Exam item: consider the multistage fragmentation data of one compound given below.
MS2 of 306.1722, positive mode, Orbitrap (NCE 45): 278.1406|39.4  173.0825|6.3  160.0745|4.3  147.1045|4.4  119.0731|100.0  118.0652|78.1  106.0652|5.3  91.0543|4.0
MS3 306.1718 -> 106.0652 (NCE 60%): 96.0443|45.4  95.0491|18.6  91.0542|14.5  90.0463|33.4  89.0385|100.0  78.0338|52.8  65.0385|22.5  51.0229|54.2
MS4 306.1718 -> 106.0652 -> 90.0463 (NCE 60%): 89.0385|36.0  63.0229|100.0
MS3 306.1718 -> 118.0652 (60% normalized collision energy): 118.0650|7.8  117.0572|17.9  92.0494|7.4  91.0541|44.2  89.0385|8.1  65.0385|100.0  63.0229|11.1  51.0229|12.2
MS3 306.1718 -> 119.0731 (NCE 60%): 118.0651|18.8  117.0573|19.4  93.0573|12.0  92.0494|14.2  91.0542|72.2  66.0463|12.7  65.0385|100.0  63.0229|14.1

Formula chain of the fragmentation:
C18H20N5+ -(C11H12N4)-> C7H8N+ -(H2N)-> C7H6+
C18H20N5+ -(C10H12N4)-> C8H8N+
C18H20N5+ -(C10H11N4)-> C8H9N+
adduct	[M+H]+
formula	C18H19N5
smiles	c1cc(NCc2ccc(C3CCC3)nc2)cc(-c2ncn[nH]2)c1
